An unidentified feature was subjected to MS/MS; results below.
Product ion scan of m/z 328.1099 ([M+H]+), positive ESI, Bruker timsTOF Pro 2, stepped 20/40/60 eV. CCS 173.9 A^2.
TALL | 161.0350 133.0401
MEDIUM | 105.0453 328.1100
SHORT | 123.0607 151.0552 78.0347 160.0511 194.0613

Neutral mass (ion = [M+H]+): 328.1099 - 1.0073 = 327.1026 Da.
Mass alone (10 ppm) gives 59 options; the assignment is C17H14FN3O3, error +2.2 ppm, RDBE 12.
Observed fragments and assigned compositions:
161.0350 C8H5N2O2+, loss of C9H10FNO
133.0401 C7H5N2O+, loss of C10H10FNO2
Fragment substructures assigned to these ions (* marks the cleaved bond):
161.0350 *C(=O)c1ccc2[nH]c(=O)[nH]c2c1
133.0401 *c1ccc2[nH]c(=O)[nH]c2c1
Compound: 5-(6-fluoro-2,3,4,5-tetrahydro-1,4-benzoxazepine-4-carbonyl)-2,3-dihydro-1H-1,3-benzodiazol-2-one. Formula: C17H14FN3O3. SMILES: O=C(c1ccc2[nH]c(=O)[nH]c2c1)N1CCOc2cccc(F)c2C1.
